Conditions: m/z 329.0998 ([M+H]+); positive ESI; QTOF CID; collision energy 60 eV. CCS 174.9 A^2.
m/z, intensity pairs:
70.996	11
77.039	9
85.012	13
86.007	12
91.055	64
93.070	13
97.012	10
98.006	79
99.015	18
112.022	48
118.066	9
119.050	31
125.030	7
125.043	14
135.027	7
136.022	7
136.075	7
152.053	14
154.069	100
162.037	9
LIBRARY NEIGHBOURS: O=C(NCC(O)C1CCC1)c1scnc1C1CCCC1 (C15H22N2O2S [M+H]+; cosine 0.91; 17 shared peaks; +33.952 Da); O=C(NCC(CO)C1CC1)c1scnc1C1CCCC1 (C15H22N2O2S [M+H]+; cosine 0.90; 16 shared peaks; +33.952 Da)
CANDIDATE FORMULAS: C14H20N2O3S2 (+3.0 ppm), C10H16F3N4O3P (+4.0 ppm), C16H19Cl2FN2 (+4.9 ppm); 74 CHNOPSFCl formulas within 10 ppm
FORMULA: C14H20N2O3S2
FRAGMENTS: 154.069 C8H12NS+, 152.053 C8H10NS+, 112.022 C5H6NS+, 99.015 C4H5NS+, 98.006 C4H4NS+, 86.007 C3H4NS+, 85.012 C4H5S+, 70.996 C3H3S+
GROUPS: amide, sulfone, thiazole
SMILES: O=C(NC1CCS(=O)(=O)CC1)c1scnc1C1CCCC1
NAME: 4-cyclopentyl-N-(1,1-dioxo-1lambda6-thian-4-yl)-1,3-thiazole-5-carboxamide
